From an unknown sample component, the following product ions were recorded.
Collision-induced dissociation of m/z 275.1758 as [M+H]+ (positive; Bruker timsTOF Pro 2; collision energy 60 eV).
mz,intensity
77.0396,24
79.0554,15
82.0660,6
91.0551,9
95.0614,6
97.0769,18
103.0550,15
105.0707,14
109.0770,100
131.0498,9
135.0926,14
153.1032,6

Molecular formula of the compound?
C16H22N2O2
Functional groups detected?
alcohol, benzene ring, pyrazole
Structure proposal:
CCc1cccc(OCC(O)Cn2nc(C)cc2C)c1
